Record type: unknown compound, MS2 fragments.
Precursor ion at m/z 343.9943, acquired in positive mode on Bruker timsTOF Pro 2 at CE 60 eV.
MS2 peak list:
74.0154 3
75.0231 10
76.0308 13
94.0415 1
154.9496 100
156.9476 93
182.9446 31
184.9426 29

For [M+H]+ the neutral molecule weighs 343.9943 - 1.0073 = 342.9870.
Allowing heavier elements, C13H14BrNO3S fits at -2.2 ppm (RDBE 7).
Formulas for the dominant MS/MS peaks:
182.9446 C7H4BrO+, loss of C6H11NO2S
154.9496 C6H4Br+, loss of C7H11NO3S
76.0308 C6H4+, loss of C7H11BrNO3S
75.0231 C6H3+, loss of C7H12BrNO3S
Name: methyl 3-(2-bromobenzamido)thiolane-3-carboxylate; Formula: C13H14BrNO3S; SMILES: COC(=O)C1(NC(=O)c2ccccc2Br)CCSC1
